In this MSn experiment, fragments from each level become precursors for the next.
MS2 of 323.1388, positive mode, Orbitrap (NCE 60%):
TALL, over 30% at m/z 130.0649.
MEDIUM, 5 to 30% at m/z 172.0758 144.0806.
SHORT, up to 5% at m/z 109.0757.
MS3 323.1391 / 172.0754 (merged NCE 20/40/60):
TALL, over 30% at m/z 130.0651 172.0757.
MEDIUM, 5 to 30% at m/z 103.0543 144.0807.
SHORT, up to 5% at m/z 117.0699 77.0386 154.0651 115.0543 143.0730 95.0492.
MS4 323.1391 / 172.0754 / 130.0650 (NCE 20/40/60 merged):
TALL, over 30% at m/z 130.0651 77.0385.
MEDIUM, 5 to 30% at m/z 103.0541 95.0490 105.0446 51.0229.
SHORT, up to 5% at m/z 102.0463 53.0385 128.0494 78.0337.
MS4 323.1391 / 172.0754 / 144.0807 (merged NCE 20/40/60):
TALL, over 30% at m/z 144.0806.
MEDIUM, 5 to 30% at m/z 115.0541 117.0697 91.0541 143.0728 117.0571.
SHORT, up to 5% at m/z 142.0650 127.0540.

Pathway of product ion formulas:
C19H19N2O3+, minus C8H9NO2 gives C11H10NO+, minus C2H2O gives C9H8N+
C19H19N2O3+, minus C8H9NO2 gives C11H10NO+, minus CO gives C10H10N+
Selected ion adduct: [M+H]+. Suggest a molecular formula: C19H18N2O3. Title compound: METHYL 3-[3-(1H-INDOL-4-YL)PROPANAMIDO]BENZOATE. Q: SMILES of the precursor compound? COC(=O)c1cccc(NC(=O)CCc2cccc3[nH]ccc23)c1.
